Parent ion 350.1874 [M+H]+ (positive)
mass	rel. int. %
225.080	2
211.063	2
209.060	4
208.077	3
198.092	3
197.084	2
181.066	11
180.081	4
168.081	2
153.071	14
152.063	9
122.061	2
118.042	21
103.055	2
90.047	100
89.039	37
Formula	C21H23N3O2
Fragments	209.060 C14H9O2+, 90.047 C7H6+, 89.039 C7H5+
Rdbe	12
Groups	amide, phenol, benzene ring, imidazole
Smiles	CC(C)(C)c1ccc(O)c(NC(=O)c2cccc(Cn3ccnc3)c2)c1
Instrument	Bruker timsTOF Pro 2
Collision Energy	60 eV
Ccs	202.7
